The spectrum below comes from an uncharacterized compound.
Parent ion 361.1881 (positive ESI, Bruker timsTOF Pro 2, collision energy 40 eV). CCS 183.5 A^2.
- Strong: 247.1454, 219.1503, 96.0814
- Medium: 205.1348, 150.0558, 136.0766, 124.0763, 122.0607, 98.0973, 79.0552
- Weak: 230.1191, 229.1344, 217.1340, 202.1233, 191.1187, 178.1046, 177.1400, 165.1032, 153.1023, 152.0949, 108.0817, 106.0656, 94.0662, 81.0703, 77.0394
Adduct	[M+H]+
Formula	C18H24N4O4
Smiles	COCc1nc(C2CCCCCN2C(=O)c2noc3c2CCCC3)no1
